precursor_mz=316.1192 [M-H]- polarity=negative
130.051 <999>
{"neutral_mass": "317.1263", "candidate_formulas": "C17H19NO5 (+0.5 ppm), C10H22ClF2N5S (+3.9 ppm), C8H18F3N7OS (+6.0 ppm), C21H19NS (+8.4 ppm); 44 CHNOPSFCl formulas within 10 ppm", "formula": "C17H19NO5", "fragments": "130.051 C5H8NO3-", "smiles": "Cc1ccc2c(CC(=O)N3CCOC(C(=O)O)C3)coc2c1C", "name": "4-[2-(6,7-dimethyl-1-benzofuran-3-yl)acetyl]morpholine-2-carboxylic acid", "instrument": "Bruker timsTOF Pro 2", "collision_energy": "40 eV", "ccs": "180.7"}
